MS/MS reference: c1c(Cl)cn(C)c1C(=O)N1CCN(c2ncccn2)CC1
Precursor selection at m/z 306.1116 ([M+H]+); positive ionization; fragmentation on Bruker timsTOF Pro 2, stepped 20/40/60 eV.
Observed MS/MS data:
78.0346	6	C5H4N+
87.0003	8
114.0111	12	C5H5ClN+
142.0061	100	C6H5ClNO+
191.0933	6	C9H11N4O+
306.1123	5	C14H17ClN5O+
